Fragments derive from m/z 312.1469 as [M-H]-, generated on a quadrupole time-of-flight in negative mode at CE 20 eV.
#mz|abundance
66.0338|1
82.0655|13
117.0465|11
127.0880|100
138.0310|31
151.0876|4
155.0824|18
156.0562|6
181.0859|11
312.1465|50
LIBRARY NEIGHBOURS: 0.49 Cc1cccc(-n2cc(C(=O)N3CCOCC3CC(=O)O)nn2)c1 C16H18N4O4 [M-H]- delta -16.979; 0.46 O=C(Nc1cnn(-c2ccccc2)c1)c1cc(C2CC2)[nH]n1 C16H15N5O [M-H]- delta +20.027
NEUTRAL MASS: 313.1539
FORMULA: C16H19N5O2
FRAGMENTS: 181.0859 C8H11N3O2-, 151.0876 C8H11N2O-, 138.0310 C5H4N3O2-, 117.0465 C7H5N2-, 82.0655 C5H8N-
SMILES: CC(C)CC(C(N)=O)c1nc(Cn2cnc3ccccc32)no1
NAME: 2-{3-[(1H-1,3-benzodiazol-1-yl)methyl]-1,2,4-oxadiazol-5-yl}-4-methylpentanamide
